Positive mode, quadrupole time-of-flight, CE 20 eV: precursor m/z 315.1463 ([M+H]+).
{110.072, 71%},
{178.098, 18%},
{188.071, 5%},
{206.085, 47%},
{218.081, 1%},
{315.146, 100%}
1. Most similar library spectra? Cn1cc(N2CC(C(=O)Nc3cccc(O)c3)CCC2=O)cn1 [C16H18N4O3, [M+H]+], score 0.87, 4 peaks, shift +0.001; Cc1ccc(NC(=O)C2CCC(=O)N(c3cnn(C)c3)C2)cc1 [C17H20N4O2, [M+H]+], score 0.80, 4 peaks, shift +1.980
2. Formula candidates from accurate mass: C16H18N4O3 (+3.6 ppm), C10H20F2N4O5 (-3.7 ppm), C16H18F4N2 (-5.1 ppm); 39 CHNOPSFCl formulas within 10 ppm
3. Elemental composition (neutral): C16H18N4O3
4. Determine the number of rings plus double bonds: 10
5. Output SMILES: Cn1cc(N2CC(C(=O)Nc3ccccc3O)CCC2=O)cn1
